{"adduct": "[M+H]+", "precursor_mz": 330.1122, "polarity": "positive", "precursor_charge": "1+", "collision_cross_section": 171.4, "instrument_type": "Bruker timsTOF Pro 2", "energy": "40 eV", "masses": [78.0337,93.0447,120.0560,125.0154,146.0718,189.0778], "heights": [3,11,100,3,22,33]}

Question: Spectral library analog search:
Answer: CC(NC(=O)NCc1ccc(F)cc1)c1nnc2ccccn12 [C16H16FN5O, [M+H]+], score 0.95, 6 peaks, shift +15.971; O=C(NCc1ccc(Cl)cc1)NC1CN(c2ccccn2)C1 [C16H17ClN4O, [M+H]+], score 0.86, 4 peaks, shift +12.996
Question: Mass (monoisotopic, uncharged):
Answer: 329.1043
Question: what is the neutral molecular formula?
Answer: C16H16ClN5O
Question: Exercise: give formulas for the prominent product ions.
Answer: 189.0778 C9H9N4O+, 146.0718 C8H8N3+, 120.0560 C6H6N3+
Question: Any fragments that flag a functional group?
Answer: 125.0154 = chlorobenzyl
Question: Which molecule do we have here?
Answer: 1-[(4-chlorophenyl)methyl]-3-(1-{[1,2,4]triazolo[4,3-a]pyridin-3-yl}ethyl)urea
Question: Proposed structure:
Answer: CC(NC(=O)NCc1ccc(Cl)cc1)c1nnc2ccccn12
